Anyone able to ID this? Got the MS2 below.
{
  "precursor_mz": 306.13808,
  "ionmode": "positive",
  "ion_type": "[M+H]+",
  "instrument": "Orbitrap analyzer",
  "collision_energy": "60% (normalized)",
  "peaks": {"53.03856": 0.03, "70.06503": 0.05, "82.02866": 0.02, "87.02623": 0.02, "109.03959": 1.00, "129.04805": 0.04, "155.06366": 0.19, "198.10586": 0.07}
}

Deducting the [M+H]+ adduct from the precursor gives 306.13808 - 1.0073 = 305.1308 Da.
15 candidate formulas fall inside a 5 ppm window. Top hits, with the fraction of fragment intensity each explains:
C14H19N5OS -0.7 ppm, 100%
C12H21FN3O3P +1.1 ppm, 98%
C11H20FN5O2S -4.5 ppm, 100%
Tie-break: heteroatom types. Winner C14H19N5OS (-0.7 ppm, RDBE 8); runner-up C11H20FN5O2S needs more element kinds.
Explaining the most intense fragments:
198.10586 C9H16N3S+, loss of C5H4N2O
155.06366 C7H11N2S+, loss of C7H9N3O
129.04805 C5H9N2S+, loss of C9H11N3O
109.03959 C5H5N2O+, loss of C9H15N3S
70.06503 C4H8N+, loss of C10H12N4OS
Give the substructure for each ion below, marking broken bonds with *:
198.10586 *N1CCN(c2nc(C)c(C)s2)CC1
129.04805 *N(*)c1nc(C)c(C)s1
109.03959 *C(=O)c1cn[nH]c1C
Hence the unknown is c1(C)nc(N2CCN(C(=O)c3cn[nH]c3C)CC2)sc1C, corresponding to C14H19N5OS.
